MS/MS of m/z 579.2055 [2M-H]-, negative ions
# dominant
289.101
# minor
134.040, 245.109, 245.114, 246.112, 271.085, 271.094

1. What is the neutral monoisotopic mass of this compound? 290.1067
2. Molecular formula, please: C15H15FN2O3
3. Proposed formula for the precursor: C30H29F2N4O6-
4. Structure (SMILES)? C(=O)(O)C1CCN(C(=O)c2cc3c(F)cccc3[nH]2)CC1
5. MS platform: Bruker timsTOF Pro 2
6. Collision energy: 40 eV
7. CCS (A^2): 230.8
